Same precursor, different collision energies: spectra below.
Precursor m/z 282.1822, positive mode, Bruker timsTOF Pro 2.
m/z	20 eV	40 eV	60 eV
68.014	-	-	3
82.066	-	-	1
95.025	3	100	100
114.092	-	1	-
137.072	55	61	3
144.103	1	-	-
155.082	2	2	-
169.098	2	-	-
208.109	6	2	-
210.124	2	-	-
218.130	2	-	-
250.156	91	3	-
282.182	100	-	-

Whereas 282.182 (C14H24N3O3+) is the most intense fragment under gentle conditions, 95.025 (C4H3N2O+) prevails under harsh ones.
- The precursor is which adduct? [M+H]+
- Exercise: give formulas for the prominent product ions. 250.156 C13H20N3O2+; 137.072 C7H9N2O+; 95.025 C4H3N2O+
- So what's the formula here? C14H23N3O3
- Structure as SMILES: COCC1CC(OC)CN1C(=O)c1cn(C(C)C)cn1
